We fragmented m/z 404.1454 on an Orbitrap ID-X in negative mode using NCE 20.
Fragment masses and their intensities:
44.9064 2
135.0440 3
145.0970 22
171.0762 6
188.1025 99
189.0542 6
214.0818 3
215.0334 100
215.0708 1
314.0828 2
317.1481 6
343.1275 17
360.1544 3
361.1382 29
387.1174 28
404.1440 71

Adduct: [M-H]-
Formula: C19H23N3O7
Name: EiM07-28582
Smiles: Cc1c(CC(=O)NC(CCCCNC(N)=O)C(=O)O)c(=O)oc2cc(O)ccc12
